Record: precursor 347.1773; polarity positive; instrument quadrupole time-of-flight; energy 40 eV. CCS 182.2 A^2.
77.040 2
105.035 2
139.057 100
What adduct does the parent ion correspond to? [M+H]+
So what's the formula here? C19H23FN2O3
Enter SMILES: COc1ccc(CN2CCC(NC(=O)c3occc3C)CC2)cc1F
What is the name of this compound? N-{1-[(3-fluoro-4-methoxyphenyl)methyl]piperidin-4-yl}-3-methylfuran-2-carboxamide
